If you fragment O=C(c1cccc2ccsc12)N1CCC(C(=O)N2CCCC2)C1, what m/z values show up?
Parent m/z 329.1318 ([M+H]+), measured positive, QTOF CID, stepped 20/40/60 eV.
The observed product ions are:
161.0065/100.0
133.0110/62.6
329.1325/46.7
89.0390/9.9
167.1183/2.6
170.1179/2.2
